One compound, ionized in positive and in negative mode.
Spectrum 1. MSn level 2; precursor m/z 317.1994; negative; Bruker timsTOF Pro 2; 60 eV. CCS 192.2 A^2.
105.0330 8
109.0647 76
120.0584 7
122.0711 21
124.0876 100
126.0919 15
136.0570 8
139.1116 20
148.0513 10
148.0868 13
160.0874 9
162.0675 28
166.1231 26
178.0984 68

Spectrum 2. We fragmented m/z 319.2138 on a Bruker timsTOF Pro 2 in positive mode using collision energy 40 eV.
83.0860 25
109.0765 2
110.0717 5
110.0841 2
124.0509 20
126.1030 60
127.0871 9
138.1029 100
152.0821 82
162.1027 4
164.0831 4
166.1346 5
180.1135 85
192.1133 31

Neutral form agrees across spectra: 318.2067 from 317.1994 as [M-H]-; 318.2065 from 319.2138 as [M+H]+.
1. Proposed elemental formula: C17H26N4O2
2. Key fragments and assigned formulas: from the [M-H]- precursor, 178.0984 C9H12N3O-; 166.1231 C10H16NO-; 162.0675 C8H8N3O-; 126.0919 C7H12NO-; 124.0876 C6H10N3-
3. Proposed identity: 1-cyclohexanecarbonyl-N-(3-ethyl-1-methyl-1H-pyrazol-5-yl)azetidine-3-carboxamide
4. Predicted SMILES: CCc1cc(NC(=O)C2CN(C(=O)C3CCCCC3)C2)n(C)n1
